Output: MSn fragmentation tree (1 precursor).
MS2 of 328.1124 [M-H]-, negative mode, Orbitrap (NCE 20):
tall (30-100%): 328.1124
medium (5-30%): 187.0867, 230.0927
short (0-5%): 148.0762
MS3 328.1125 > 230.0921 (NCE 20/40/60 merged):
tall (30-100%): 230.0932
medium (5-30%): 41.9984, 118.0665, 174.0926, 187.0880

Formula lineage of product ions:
C17H18N3O2S- -(C5H6S)-> C12H12N3O2-
1. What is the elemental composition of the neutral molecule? C17H19N3O2S
2. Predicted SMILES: CCC(=O)Nc1ccc(C(C)=NNC(=O)c2ccc(C)s2)cc1
